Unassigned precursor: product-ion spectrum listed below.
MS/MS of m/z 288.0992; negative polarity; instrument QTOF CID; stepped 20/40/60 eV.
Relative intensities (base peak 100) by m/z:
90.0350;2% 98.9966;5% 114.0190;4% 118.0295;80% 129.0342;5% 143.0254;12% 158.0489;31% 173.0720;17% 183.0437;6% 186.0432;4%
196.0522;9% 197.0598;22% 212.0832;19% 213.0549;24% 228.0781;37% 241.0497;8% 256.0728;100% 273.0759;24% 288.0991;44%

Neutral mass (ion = [M-H]-): 288.0992 + 1.0073 = 289.1065 Da.
10 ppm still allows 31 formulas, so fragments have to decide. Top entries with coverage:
C14H15N3O4 +0.8 ppm, 100%
C9H16ClN7O2 +3.7 ppm, 96%
C8H16N7O3P +4.3 ppm, 97%
Chosen: C14H15N3O4. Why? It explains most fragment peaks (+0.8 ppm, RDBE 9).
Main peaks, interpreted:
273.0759 C13H11N3O4-, loss of a methyl radical (CH3)
256.0728 C13H10N3O3-, loss of methanol (CH4O)
228.0781 C12H10N3O2-, loss of C2H4O2
212.0832 C12H10N3O-, loss of C2H4O3
196.0522 C11H6N3O-, loss of C3H8O3
173.0720 C10H9N2O-, loss of C4H5NO3
158.0489 C9H6N2O-, loss of C5H8NO3
114.0190 C4H4NO3-, loss of C10H10N2O
98.9966 C3HNO3-, loss of C11H13N2O
Explained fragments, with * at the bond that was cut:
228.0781 *CNC(=O)c1cc(-c2ccc(OC)cc2)n[nH]1
196.0522 *CNC(=O)c1cc(-c2ccc(*)cc2)n[nH]1
173.0720 *c1cc(-c2ccc(OC)cc2)n[nH]1
158.0489 *Oc1ccc(-c2cc(*)[nH]n2)cc1
It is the C14H15N3O4 compound drawn as c1(-c2cc(C(=O)NCC(=O)OC)[nH]n2)ccc(OC)cc1.
